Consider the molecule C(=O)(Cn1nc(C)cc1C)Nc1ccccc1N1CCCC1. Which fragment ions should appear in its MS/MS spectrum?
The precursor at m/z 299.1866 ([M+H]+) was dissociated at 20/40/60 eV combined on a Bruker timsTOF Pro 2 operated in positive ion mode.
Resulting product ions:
# MID-SIZE PEAKS (5-30%)
82.065 / 161.108 [C10H13N2+] / 133.076 [C8H9N2+] / 119.061 [C7H7N2+] / 92.050 [C6H6N+] / 139.087 [C7H11N2O+] / 121.076 [C7H9N2+]
# BIG PEAKS (30-100%)
109.076 [C6H9N2+] / 137.071 [C7H9N2O+] / 299.187 [C17H23N4O+] / 163.124 [C10H15N2+] / 203.119 [C12H15N2O+]
